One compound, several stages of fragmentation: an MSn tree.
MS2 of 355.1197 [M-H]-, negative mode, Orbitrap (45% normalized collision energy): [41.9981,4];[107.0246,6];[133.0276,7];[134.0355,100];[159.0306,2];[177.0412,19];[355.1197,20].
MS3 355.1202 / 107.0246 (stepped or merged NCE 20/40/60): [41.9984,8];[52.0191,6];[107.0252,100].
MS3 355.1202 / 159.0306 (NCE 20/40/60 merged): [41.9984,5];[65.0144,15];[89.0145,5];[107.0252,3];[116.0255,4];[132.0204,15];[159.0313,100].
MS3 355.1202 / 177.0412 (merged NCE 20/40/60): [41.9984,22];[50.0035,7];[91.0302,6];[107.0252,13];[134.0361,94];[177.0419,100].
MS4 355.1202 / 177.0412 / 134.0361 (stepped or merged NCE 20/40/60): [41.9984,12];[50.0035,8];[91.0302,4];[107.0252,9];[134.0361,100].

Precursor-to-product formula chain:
C21H15N4O2-, minus C14H12O gives C7H3N4O-
C21H15N4O2-, minus C14H10 gives C7H5N4O2-, minus CHNO gives C6H4N3O-
formula	C21H16N4O2
smiles	N1(C(=O)c2ccc3[nH]c(=O)[nH]c3n2)Cc2ccccc2-c2ccccc2C1
